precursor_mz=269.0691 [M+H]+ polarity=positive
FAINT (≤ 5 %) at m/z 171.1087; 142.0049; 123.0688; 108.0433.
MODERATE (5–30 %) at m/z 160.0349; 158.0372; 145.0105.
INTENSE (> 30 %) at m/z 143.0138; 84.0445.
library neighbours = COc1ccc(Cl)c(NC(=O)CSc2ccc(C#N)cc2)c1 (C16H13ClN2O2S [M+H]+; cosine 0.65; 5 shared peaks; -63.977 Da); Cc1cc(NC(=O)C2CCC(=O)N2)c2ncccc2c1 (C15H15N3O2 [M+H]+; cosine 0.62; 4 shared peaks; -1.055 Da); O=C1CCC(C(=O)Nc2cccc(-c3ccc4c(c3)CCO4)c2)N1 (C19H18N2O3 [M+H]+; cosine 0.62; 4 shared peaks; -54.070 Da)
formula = C12H13ClN2O3
fragments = 158.0372 C7H9ClNO+, 143.0138 C9H3O2+, 84.0445 C4H6NO+
smiles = c1(OC)ccc(Cl)cc1NC(=O)C1CCC(=O)N1
instrument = Bruker timsTOF Pro 2
collision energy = 40 eV
ccs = 166.1
